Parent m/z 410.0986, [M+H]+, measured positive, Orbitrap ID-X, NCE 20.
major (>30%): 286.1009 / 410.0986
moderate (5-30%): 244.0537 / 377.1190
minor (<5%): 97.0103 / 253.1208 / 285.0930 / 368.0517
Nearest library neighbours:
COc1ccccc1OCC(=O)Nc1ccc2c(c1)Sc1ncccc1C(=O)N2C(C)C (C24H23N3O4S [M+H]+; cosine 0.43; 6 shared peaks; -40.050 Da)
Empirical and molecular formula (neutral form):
C21H19N3O2S2
Identify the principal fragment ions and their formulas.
377.1190 C21H19N3O2S+; 286.1009 C15H16N3OS+; 244.0537 C12H10N3OS+
Assigned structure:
C(C)(C)N1C(=O)c2cccnc2Sc2cc(NC(=O)Cc3ccsc3)ccc21
